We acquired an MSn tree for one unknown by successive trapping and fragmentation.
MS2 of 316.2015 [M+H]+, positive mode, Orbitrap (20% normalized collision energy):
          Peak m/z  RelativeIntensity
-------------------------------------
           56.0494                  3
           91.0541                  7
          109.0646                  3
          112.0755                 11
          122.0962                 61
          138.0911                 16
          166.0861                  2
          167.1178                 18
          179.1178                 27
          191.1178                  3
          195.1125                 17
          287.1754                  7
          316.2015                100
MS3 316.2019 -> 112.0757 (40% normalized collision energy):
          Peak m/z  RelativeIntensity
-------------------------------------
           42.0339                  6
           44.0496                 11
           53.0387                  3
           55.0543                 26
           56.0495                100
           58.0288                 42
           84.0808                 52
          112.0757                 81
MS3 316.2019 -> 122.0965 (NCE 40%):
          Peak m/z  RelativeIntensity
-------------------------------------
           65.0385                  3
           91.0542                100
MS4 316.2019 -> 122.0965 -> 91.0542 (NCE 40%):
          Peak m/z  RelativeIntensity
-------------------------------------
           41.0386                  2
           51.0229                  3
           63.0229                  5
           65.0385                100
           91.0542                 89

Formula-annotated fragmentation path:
C18H26N3O2+ -(C12H16N2O)-> C6H10NO+
C18H26N3O2+ -(C10H14N2O2)-> C8H12N+ -(CH5N)-> C7H7+
MolecularFormula: C18H25N3O2
What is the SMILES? CN(Cc1ccccc1)C(=O)CNC(=O)C1CC12CCNCC2
